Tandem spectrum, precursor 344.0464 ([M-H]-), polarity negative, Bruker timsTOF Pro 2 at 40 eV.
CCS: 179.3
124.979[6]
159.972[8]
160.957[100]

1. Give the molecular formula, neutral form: C15H17Cl2NO4
2. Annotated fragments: 160.957 C6H3Cl2O-; 124.979 C6H2ClO-
3. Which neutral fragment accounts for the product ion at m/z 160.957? C9H13NO3
4. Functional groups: carboxylic acid; amide; benzene ring; aryl chloride
5. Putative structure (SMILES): CC(Oc1ccc(Cl)cc1Cl)C(=O)NC1CCCC1C(=O)O
